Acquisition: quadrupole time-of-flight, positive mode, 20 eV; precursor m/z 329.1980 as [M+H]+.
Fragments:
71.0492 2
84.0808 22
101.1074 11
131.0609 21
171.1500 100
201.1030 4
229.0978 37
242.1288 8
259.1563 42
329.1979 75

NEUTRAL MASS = 328.1899
FORMULA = C18H24N4O2
DIAGNOSTIC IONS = 84.0808 = tetrahydropyridinium (piperidine type)
GROUPS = amide, aniline nitrogen, nitrile, benzene ring, piperidine
SMILES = N(CC(=O)N1CCCC(NC(=O)C(C)C)C1)c1ccc(C#N)cc1
